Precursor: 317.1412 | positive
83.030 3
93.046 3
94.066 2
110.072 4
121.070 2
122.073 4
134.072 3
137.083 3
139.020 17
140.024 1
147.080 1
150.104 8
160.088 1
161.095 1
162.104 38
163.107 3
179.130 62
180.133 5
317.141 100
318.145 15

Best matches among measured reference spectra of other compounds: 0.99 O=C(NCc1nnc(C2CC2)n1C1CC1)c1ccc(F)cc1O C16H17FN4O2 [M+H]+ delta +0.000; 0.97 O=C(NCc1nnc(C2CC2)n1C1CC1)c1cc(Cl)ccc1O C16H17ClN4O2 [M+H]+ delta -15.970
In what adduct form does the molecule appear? [M+H]+
Neutral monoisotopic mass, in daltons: 316.1336
Q: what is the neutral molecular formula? C16H17FN4O2
How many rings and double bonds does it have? 10
Suggested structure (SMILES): O=C(NCc1nnc(C2CC2)n1C1CC1)c1c(O)cccc1F
Which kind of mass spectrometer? Bruker timsTOF Pro 2
Energy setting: stepped 20/40/60 eV
Collision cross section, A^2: 174.1
